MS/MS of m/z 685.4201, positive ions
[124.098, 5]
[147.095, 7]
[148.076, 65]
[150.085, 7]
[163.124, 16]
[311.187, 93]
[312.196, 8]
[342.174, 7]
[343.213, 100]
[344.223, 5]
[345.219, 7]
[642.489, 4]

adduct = [2M+H]+
neutral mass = 342.2056
formula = C19H26N4O2
fragments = 343.213 C19H27N4O2+, 311.187 C18H23N4O+, 163.124 C10H15N2+, 148.076 C9H10NO+, 124.098 C7H12N2+
smiles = Cc1cc(CN2CCCN(C(=O)c3ccc(N(C)C)cc3)CC2)no1
instrument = Bruker timsTOF Pro 2
collision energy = 20/40/60 eV combined
ccs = 259.7
